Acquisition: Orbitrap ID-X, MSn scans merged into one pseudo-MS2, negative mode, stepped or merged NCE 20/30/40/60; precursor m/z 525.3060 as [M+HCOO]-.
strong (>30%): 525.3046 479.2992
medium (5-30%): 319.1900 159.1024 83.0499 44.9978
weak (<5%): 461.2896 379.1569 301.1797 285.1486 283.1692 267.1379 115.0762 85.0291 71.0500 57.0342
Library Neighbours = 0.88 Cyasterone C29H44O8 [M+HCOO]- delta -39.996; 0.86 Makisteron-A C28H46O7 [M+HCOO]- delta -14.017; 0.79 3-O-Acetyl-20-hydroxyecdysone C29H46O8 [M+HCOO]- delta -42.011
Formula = C27H44O7
Class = Bile acids, alcohols and derivatives
Np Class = Terpenoids; Steroids; Ecdysteroids
Groups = ketone, alcohol, steroid-type tetracycle
Smiles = CC(C)(O)CCC(O)C(C)(O)C1CCC2(O)C3=CC(=O)C4CC(O)C(O)CC4(C)C3CCC12C
Name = 20-HYDROXYECDYSONE
Reported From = Rhaponticum carthamoides, Ajuga reptans, Rhaponticum integrifolium, Spinacia oleracea and others
